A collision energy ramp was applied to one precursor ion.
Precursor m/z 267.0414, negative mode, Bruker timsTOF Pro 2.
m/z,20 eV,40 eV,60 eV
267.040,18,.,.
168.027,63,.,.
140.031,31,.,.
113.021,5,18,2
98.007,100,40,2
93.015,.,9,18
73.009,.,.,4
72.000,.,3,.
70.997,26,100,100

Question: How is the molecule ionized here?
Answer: [M-H]-
Question: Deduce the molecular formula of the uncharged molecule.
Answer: C12H10F2N2OS
Question: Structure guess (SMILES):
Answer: Cc1ncsc1C(=O)NCc1cc(F)cc(F)c1
